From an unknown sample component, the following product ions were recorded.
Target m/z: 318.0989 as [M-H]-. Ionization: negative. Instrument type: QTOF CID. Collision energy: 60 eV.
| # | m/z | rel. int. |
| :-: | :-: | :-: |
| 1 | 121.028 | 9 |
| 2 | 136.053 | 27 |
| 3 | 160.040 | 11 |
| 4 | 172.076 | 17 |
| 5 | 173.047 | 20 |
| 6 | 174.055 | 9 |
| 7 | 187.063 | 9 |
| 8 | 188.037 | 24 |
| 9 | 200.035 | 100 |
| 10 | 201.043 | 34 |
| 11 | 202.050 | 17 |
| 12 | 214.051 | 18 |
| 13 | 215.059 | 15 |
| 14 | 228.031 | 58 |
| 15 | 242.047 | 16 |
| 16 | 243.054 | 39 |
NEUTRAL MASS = 319.1056
PRECURSOR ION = C16H16NO6-
FRAGMENTS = 243.054 C13H9NO4-; 242.047 C13H8NO4-; 172.076 C11H10NO-; 160.040 C9H6NO2-; 136.053 C8H8O2-
FORMULA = C16H17NO6
RDBE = 9
GROUPS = carboxylic acid; amide; methoxy; benzene ring; furan
SMILES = COc1cc(C(=O)NCc2ccc(C(=O)O)o2)cc(OC)c1C
